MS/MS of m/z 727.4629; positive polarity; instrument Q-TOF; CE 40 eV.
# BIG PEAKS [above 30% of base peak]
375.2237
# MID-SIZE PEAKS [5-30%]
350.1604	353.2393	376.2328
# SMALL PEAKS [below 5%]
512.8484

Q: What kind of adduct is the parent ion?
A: [2M+Na]+
Q: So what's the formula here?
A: C19H32N2O4
